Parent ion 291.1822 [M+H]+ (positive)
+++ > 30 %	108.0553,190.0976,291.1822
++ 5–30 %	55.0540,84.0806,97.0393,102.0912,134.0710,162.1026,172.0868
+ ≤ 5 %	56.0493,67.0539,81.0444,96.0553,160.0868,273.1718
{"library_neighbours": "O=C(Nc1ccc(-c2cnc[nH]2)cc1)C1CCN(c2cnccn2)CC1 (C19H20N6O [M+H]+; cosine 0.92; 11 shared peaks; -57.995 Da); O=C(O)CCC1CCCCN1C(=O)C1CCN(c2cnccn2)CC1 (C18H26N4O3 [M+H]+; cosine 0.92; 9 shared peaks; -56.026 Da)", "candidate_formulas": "C12H23FN4O3 (-1.7 ppm), C15H22N4O2 (+2.2 ppm), C13H27N2O3P (-3.5 ppm), C14H27ClN2O2 (-4.1 ppm); 6 CHNOPSFCl formulas within 5 ppm", "formula": "C15H22N4O2", "fragments": "190.0976 C10H12N3O+; 162.1026 C9H12N3+; 108.0553 C5H6N3+", "smiles": "C1(C(=O)N2CCCC2CO)CCN(c2cnccn2)CC1", "instrument": "Orbitrap ID-X", "collision_energy": "NCE 20/30/60 merged"}
